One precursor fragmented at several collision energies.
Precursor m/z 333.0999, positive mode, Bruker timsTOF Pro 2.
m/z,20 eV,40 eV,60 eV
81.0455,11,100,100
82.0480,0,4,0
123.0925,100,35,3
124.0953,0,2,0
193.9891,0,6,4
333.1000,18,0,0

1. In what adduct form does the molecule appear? [M+H]+
2. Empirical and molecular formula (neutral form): C13H15F3N4OS
3. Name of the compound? 4-methyl-N-{[1-(propan-2-yl)-1H-pyrazol-3-yl]methyl}-2-(trifluoromethyl)-1,3-thiazole-5-carboxamide
4. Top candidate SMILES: Cc1nc(C(F)(F)F)sc1C(=O)NCc1ccn(C(C)C)n1
